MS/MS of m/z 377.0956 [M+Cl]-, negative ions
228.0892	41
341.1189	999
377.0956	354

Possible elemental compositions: C16H18N6OS (-0.2 ppm), C10H17F3N6O4 (-0.4 ppm), C15H20ClFN4O2 (+0.9 ppm), C10H20ClF5N4O (+4.7 ppm); 37 CHNOPSFCl formulas within 5 ppm. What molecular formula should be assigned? C16H18N6OS. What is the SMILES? Cc1nc(C)c(C(=O)NCCNc2cc(-n3cccc3)ncn2)s1. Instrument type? Orbitrap ID-X. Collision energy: NCE 15%.
